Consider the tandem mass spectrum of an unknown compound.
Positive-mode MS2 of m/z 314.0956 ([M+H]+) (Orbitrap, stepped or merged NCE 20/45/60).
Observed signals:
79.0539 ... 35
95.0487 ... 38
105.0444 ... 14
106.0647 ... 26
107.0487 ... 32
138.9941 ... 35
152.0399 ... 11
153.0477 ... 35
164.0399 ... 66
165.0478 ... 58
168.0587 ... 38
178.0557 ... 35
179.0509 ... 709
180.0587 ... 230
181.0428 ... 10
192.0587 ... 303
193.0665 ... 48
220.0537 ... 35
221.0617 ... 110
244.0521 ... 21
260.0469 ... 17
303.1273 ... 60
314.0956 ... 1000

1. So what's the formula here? C16H15N3O2S
2. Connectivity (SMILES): Cc1cc(C)c2sc(NC(=O)COc3ccccc3)nc2n1
